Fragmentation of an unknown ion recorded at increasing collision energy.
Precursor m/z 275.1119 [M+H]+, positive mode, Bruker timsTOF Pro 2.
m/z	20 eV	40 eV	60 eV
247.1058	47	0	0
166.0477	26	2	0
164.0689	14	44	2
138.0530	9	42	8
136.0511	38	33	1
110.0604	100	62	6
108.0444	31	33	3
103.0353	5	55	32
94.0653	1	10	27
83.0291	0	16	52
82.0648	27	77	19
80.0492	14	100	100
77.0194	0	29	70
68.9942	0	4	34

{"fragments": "166.0477 C6H7F3NO+, 138.0530 C5H7F3N+, 136.0511 C6H6N3O+, 103.0353 C5H5F2+, 83.0291 C5H4F+, 82.0648 C5H8N+, 80.0492 C5H6N+, 77.0194 C3H3F2+", "formula": "C11H13F3N4O", "smiles": "C=CCn1cc(C(=O)N2CCCC2C(F)(F)F)nn1"}
